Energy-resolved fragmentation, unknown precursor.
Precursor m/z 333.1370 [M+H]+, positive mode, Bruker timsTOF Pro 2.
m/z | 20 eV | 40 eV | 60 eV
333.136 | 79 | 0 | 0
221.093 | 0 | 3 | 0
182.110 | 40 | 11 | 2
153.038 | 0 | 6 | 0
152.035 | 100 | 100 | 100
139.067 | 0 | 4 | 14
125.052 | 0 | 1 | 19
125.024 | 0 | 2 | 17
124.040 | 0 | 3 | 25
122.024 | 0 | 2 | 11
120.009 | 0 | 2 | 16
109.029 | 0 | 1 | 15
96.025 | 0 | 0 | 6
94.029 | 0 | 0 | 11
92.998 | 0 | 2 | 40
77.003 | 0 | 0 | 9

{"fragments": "182.110 C9H13FN3+, 152.035 C7H6NO3+, 139.067 C7H8FN2+, 125.052 C6H6FN2+, 109.029 C6H5O2+, 92.998 C5HO2+", "formula": "C16H17FN4O3", "smiles": "COc1cc(=O)[nH]cc1C(=O)N1CCN(c2cncc(F)c2)CC1", "name": "5-[4-(5-fluoropyridin-3-yl)piperazine-1-carbonyl]-4-methoxy-1,2-dihydropyridin-2-one"}
